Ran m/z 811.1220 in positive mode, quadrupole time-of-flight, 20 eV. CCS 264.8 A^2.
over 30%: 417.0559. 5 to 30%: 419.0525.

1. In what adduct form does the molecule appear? [2M+Na]+
2. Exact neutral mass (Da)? 394.0657
3. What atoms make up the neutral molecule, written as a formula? C17H18N2O5S2
